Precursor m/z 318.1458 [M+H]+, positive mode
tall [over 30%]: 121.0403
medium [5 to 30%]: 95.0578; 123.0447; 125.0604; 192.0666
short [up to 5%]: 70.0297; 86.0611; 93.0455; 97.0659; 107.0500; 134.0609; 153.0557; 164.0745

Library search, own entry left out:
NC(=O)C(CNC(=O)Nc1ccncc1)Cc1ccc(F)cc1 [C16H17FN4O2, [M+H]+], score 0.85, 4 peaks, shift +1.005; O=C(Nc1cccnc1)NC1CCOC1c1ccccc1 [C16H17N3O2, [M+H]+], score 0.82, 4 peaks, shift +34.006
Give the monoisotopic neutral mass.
317.1376
Candidate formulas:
C10H25Cl2N5O2 (0.0 ppm), C9H16F5N7 (-0.7 ppm), C15H24ClNO4 (-2.7 ppm), C16H19N3O4 (+3.1 ppm); 42 CHNOPSFCl formulas within 10 ppm
State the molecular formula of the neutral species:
C16H19N3O4
Main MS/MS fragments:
192.0666 C10H10NO3+, 125.0604 C7H9O2+, 123.0447 C7H7O2+, 121.0403 C6H5N2O+, 97.0659 C6H9O+
Structure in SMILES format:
COCc1ccc(C2COCCN2C(=O)Nc2ccncc2)o1
MS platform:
Bruker timsTOF Pro 2
CE:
40 eV
CCS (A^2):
172.9
